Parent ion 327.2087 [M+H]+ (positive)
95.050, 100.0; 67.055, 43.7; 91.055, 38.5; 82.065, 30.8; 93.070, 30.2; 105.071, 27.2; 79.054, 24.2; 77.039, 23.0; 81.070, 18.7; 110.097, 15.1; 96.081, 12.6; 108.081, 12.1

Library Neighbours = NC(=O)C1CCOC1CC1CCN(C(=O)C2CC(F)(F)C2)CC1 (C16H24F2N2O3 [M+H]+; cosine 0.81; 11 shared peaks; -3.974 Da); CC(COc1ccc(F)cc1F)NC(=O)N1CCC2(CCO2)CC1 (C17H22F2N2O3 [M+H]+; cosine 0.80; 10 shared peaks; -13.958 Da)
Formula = C17H27FN2O3
Fragments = 95.050 C6H7O+, 91.055 C7H7+, 67.055 C5H7+
Smiles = C1CC(C(N)=O)C(CC2CCN(C(=O)C3(F)CCCC3)CC2)O1
Name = (2R,3R)-2-{[1-(1-fluorocyclopentanecarbonyl)piperidin-4-yl]methyl}oxolane-3-carboxamide
Instrument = Bruker timsTOF Pro 2
Collision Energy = 60 eV
Ccs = 176.4
